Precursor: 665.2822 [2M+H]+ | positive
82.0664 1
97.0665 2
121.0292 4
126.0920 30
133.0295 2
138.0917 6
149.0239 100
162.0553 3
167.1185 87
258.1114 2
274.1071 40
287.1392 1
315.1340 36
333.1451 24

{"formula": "C17H20N2O5", "fragments": "274.1071 C15H16NO4+, 167.1185 C9H15N2O+, 149.0239 C8H5O3+", "name": "3-[(3aR,7aR)-7a-(methylcarbamoyl)-octahydropyrano[3,4-c]pyrrole-2-carbonyl]benzoic acid", "smiles": "CNC(=O)C12CCOCC1CN(C(=O)c1cccc(C(=O)O)c1)C2", "instrument": "Bruker timsTOF Pro 2", "collision_energy": "60 eV", "ccs": "255.8"}
